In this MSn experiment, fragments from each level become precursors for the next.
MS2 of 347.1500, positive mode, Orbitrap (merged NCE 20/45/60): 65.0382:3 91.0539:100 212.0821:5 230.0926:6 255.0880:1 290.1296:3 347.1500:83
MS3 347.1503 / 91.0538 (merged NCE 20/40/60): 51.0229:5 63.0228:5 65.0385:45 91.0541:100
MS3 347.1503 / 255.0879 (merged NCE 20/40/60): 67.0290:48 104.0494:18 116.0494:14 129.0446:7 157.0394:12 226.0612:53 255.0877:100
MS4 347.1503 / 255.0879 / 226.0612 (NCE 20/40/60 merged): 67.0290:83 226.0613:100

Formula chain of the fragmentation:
C20H19N4O2+, minus C13H12N4O2 gives C7H7+
C20H19N4O2+, minus C7H8 gives C13H11N4O2+, minus CH3N gives C12H8N3O2+
Q: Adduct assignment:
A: [M+H]+
Q: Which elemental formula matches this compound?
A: C20H18N4O2
Q: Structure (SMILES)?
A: Cn1c(=O)c2c(nc(-c3ccccc3)n2C)n(Cc2ccccc2)c1=O
